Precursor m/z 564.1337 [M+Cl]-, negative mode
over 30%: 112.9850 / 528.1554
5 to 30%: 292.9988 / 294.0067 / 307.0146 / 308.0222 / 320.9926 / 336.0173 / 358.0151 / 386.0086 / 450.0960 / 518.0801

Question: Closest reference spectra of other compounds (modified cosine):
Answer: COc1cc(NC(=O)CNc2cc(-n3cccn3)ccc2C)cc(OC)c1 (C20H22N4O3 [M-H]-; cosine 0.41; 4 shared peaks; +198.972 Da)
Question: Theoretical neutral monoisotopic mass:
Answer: 529.1647
Question: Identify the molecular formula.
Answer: C26H29Cl2N5O3
Question: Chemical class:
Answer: Aminoquinolines and derivatives
Question: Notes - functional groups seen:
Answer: methoxy; tertiary amine; aniline nitrogen; nitrile; benzene ring; pyridine; piperazine
Question: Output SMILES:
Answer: C(CCOc1cc2ncc(C#N)c(Nc3cc(OC)c(Cl)cc3Cl)c2cc1OC)N1CCN(C)CC1
Question: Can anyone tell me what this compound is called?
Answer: Bosutinib
Question: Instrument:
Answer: Orbitrap ID-X
Question: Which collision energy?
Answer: merged NCE 15/20/60
